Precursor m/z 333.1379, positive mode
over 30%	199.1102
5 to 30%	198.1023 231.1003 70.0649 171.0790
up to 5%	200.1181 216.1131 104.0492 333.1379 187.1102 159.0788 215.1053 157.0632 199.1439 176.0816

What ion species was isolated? [M+H]+. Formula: C16H20N4O2S. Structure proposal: O=S(=O)(c1cccc(-c2nnc3n2CCCC3)c1)N1CCCC1. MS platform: Orbitrap ID-X. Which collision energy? NCE 60.
